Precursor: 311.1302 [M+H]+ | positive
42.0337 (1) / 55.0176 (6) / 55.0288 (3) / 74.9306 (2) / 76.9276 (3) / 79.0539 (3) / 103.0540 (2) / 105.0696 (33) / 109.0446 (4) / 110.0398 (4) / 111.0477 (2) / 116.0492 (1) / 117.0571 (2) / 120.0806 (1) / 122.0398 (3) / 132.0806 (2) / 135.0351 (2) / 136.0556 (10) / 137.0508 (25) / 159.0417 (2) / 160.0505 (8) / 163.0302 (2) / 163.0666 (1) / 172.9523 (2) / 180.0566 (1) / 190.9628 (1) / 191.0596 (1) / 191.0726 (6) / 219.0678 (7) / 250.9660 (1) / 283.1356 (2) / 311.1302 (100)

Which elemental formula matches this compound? C17H15FN4O. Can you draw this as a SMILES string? Cc1ccc(Cc2n[nH]c(Nc3ccccc3F)nc2=O)cc1. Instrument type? Orbitrap ID-X. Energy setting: stepped or merged NCE 20/45/60.
